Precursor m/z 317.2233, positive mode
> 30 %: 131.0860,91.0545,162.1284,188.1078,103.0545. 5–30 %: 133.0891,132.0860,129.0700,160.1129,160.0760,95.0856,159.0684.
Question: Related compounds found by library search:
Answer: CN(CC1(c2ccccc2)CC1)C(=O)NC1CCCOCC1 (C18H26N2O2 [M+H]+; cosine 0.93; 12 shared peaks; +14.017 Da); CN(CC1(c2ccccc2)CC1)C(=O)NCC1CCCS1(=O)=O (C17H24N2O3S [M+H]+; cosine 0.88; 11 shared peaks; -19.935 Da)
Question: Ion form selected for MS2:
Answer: [M+H]+
Question: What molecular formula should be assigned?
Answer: C19H28N2O2
Question: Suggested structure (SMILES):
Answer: C(N(C)C(=O)NC1CCCC1CCO)C1(c2ccccc2)CC1
Question: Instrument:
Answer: Bruker timsTOF Pro 2
Question: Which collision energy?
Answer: 40 eV
Question: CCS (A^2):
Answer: 172.5
